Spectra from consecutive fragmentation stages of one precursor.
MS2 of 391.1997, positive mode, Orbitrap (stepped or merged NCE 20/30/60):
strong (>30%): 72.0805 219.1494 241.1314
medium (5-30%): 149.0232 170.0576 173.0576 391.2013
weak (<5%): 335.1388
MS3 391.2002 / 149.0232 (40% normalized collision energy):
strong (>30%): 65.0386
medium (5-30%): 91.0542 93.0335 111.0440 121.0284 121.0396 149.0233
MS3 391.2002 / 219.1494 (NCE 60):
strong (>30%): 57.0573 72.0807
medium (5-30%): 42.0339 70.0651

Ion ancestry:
C22H28N2NaO3+, minus C9H9NaO2 gives C13H19N2O+
{"adduct": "[M+Na]+", "formula": "C22H28N2O3", "smiles": "Cc1c(OC)cccc1C(=O)NN(C(=O)c1cc(C)cc(C)c1)C(C)(C)C", "name": "Methoxyfenozide"}
